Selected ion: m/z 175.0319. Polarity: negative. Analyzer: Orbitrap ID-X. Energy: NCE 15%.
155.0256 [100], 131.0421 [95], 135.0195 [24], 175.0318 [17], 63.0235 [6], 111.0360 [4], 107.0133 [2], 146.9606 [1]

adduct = [M-H]-
neutral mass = 176.0397
formula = C6H6F2N2O2
fragments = 155.0256 C6H4FN2O2-, 135.0195 C6H3N2O2-, 131.0421 C5H5F2N2-, 111.0360 C5H4FN2-
neutral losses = FH (hydrogen fluoride) to 155.0256; CO2 (carbon dioxide) to 131.0421
smiles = Cc1[nH]nc(C(F)F)c1C(=O)O
